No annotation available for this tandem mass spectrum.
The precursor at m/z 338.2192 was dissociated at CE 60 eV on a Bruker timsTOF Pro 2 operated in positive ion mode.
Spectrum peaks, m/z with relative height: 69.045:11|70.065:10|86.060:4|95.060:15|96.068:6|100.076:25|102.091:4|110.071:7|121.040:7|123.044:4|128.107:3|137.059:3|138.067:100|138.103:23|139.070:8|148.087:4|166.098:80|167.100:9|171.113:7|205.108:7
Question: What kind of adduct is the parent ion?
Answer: [M+H]+
Question: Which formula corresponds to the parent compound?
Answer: C16H27N5O3
Question: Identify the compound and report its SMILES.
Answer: CCn1nc(C)c(NC(=O)C(=O)NCCCN2CCOCC2)c1C
